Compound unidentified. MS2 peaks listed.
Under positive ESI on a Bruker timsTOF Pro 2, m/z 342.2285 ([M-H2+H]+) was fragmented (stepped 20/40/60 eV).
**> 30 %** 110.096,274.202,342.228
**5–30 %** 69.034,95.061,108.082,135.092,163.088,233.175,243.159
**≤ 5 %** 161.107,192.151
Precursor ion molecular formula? C19H28N5O+. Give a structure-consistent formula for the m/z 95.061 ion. C5H7N2+. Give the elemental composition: C19H29N5O. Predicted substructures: tertiary amine; piperidine; pyrazole. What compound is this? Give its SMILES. CN(Cc1cnoc1C1CC1)CC1CCCN(C)C1c1ccnn1C.
